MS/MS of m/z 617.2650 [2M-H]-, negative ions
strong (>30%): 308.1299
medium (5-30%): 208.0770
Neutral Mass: 309.1365
Formula: C19H19NO3
Fragments: 308.1299 C19H18NO3-, 208.0770 C14H10NO-
Groups: carboxylic acid; amide; benzene ring
Smiles: c1ccc2c(c1)Cc1cc(C(=O)NC(C)C(C)C(=O)O)ccc1-2
Name: 3-[(9H-fluoren-2-yl)formamido]-2-methylbutanoic acid
Instrument: Bruker timsTOF Pro 2
Collision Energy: 20/40/60 eV combined
Ccs: 240.7
